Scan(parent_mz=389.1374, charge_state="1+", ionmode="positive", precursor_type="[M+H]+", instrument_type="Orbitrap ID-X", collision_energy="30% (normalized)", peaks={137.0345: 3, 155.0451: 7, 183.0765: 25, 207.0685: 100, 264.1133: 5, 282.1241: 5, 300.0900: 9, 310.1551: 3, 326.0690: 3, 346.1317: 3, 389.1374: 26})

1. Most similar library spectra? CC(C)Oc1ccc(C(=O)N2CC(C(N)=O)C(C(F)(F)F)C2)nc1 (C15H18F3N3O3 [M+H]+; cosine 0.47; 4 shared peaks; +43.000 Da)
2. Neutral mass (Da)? 388.1302
3. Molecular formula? C19H21ClN4O3
4. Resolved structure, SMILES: CCOC(=O)C1=C(C)NC(=O)NC1c1c(C)nn(-c2ccc(C)cc2)c1Cl
